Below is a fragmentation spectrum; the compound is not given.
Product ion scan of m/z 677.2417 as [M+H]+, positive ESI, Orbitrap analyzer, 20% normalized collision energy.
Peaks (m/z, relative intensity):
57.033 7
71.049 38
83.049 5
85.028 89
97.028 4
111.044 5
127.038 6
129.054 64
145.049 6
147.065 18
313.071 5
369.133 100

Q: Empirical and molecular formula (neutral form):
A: C33H40O15
Q: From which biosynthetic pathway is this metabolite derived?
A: Shikimates and Phenylpropanoids / Flavonoids / Flavonols
Q: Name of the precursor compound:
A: Sagittatoside A
Q: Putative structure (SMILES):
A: OCC1OC(OC2C(Oc3c(-c4ccc(OC)cc4)oc4c(CC=C(C)C)c(O)cc(O)c4c3=O)OC(C)C(O)C2O)C(O)C(O)C1O
